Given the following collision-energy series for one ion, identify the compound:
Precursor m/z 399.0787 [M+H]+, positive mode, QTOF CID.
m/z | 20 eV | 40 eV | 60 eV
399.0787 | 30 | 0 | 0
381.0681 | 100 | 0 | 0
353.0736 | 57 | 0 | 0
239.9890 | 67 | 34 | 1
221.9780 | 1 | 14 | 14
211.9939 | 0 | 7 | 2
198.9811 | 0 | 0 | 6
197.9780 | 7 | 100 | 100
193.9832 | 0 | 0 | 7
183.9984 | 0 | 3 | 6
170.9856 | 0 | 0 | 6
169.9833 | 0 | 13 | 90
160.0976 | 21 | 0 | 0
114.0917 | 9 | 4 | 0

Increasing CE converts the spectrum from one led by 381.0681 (C17H18ClN2O4S+) to one led by 197.9780 (C8H5ClNOS+).
1. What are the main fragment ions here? 381.0681 C17H18ClN2O4S+, 353.0736 C16H18ClN2O3S+, 239.9890 C10H7ClNO2S+, 221.9780 C10H5ClNOS+, 197.9780 C8H5ClNOS+, 169.9833 C7H5ClNS+, 160.0976 C7H14NO3+
2. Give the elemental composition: C17H19ClN2O5S
3. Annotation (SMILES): O=C(CC1Sc2ccc(Cl)cc2NC1=O)NCC1(C(=O)O)CCOCC1
